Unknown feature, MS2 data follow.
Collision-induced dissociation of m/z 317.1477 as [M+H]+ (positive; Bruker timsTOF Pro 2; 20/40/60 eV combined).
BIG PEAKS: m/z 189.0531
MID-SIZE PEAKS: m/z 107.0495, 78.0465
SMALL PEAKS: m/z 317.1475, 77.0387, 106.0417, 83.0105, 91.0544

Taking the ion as [M+H]+, the neutral mass is 317.1477 - 1.0073 = 316.1404 Da.
Q: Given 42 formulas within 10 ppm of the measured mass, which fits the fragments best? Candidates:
C10H17FN8O3 -1.1 ppm, 100%
C15H19F3N2O2 +1.8 ppm, 100%
C13H16N8O2 +2.5 ppm, 100%
C11H21N6O3P -2.7 ppm, 100%
Although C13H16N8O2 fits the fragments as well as C15H19F3N2O2 does, the formula is C15H19F3N2O2 (+1.8 ppm, RDBE 6).
Peak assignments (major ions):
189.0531 C9H8F3O+, loss of C6H12N2O
107.0495 C7H7O+, loss of C8H13F3N2O; hydroxybenzyl
78.0465 C6H6+, loss of C9H14F3N2O2
Cleavage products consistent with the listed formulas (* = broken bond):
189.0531 *Cc1ccc(OCC(F)(F)F)cc1
78.0465 *c1ccc(*)cc1
Pretty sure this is 3-({[4-(2,2,2-trifluoroethoxy)phenyl]methyl}amino)azepan-2-one, C15H19F3N2O2, SMILES O=C1NCCCCC1NCc1ccc(OCC(F)(F)F)cc1.
